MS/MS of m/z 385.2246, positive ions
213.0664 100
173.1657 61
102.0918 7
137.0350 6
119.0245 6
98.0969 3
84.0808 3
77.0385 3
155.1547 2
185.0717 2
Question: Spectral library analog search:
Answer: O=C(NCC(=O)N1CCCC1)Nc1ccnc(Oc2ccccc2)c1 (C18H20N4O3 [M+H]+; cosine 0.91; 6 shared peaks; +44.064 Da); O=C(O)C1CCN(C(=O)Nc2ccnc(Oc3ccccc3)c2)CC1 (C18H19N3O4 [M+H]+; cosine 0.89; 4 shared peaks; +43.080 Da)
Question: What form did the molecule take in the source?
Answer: [M+H]+
Question: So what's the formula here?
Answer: C21H28N4O3
Question: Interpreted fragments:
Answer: 213.0664 C12H9N2O2+, 173.1657 C9H21N2O+, 137.0350 C6H5N2O2+, 119.0245 C6H3N2O+, 102.0918 C5H12NO+
Question: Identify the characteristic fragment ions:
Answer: 77.0385 = phenyl
Question: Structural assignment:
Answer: CCC1CN(C(=O)Nc2ccnc(Oc3ccccc3)c2)CCN1CC(C)O
Question: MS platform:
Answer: Bruker timsTOF Pro 2
Question: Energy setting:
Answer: 20/40/60 eV combined
Question: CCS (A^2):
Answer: 202.1
